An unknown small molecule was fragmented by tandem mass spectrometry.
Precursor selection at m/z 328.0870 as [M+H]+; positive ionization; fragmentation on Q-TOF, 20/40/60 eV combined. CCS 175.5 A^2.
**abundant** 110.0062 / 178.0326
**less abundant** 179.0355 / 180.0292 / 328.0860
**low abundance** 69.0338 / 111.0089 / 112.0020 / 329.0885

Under [M+H]+, neutral M equals 328.0870 - 1.0073 = 327.0797 Da.
73 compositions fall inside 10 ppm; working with C15H13N5O2S (+2.2 ppm; RDBE 12).
Formulas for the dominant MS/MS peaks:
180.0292 C9H2N5+, loss of C6H12O2S
178.0326 C9H8NOS+, loss of C6H6N4O
Bond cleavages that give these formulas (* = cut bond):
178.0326 *Cc1nc(-c2ccsc2)oc1C
On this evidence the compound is 1-methyl-5-{[5-methyl-2-(thiophen-3-yl)-1,3-oxazol-4-yl]methyl}-1H,4H,5H-pyrazolo[3,4-d]pyrimidin-4-one (C15H13N5O2S), SMILES Cc1oc(-c2ccsc2)nc1Cn1cnc2c(cnn2C)c1=O.
